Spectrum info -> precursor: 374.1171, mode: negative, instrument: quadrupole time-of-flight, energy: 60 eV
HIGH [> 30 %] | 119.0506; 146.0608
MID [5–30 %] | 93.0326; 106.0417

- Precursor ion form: [M+HCOO]-
- Provide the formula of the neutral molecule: C17H19N3O2S
- What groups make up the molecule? urea, benzene ring, furan, thiazole
- Inferred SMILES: Cc1cnc(C(C)(C)NC(=O)NCc2cc3ccccc3o2)s1
